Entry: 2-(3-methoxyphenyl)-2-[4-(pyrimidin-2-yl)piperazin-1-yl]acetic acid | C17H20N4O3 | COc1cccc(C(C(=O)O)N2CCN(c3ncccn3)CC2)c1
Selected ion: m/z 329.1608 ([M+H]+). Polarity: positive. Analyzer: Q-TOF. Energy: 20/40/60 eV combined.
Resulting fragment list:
MAJOR (30-100%): 96.0560; 109.0651; 122.0717; 165.0551; 165.1141; 329.1615
MODERATE (5-30%): 77.0393; 94.0418; 120.0560; 121.0635; 137.0602; 148.0875; 163.0984; 283.1562
MINOR (0-5%): 68.0502; 79.0299; 80.0502; 95.0607; 108.0559; 149.0835
Ion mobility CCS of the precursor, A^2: 179.3
